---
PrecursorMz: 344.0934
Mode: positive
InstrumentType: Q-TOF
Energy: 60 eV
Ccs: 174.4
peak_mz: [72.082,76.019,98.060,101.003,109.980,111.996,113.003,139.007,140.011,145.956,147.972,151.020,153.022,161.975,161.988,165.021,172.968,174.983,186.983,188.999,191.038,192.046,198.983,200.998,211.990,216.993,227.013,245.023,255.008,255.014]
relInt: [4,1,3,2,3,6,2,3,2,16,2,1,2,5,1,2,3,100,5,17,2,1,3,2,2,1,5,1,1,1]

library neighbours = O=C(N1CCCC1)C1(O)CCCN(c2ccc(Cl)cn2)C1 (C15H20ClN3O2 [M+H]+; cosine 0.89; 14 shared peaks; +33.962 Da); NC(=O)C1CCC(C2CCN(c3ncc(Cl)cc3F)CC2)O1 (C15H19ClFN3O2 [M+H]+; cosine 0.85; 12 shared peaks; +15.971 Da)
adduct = [M+H]+
formula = C15H19Cl2N3O2
fragments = 188.999 C7H7Cl2N2+, 174.983 C6H5Cl2N2+, 145.956 C5H2Cl2N+
smiles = O=C(N1CCCC1)C1(O)CCCN(c2ncc(Cl)cc2Cl)C1
